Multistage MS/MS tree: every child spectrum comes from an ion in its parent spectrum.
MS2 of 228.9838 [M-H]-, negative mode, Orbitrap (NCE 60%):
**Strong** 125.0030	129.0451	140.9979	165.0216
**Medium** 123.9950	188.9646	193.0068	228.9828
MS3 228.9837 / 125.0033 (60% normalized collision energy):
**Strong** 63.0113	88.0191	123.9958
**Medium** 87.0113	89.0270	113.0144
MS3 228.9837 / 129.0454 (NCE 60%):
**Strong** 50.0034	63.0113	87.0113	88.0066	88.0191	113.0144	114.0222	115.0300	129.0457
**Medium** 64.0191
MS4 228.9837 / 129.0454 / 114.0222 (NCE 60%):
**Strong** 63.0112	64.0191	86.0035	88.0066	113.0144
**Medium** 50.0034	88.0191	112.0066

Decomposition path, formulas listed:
C8H6ClN2O2S-, minus C2H2NO2S gives C6H4ClN-
C8H6ClN2O2S-, minus ClHO2S gives C8H5N2-, minus CH3 gives C7H2N2-
1. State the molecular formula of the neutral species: C8H7ClN2O2S
2. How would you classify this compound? Thiadiazines / Benzothiadiazines
3. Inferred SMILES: CC1=NS(=O)(=O)c2cc(Cl)ccc2N1
4. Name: diazoxide
